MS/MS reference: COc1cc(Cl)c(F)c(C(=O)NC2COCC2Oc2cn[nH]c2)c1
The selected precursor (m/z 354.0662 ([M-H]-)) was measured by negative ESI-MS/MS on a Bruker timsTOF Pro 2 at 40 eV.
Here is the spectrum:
[82.0181, 100%] | [83.0254, 2%] | [83.0510, 2%] | [94.0304, 2%] | [96.0454, 3%] | [139.0514, 16%] | [151.0510, 10%] | [159.0025, 4%] | [194.0577, 19%]
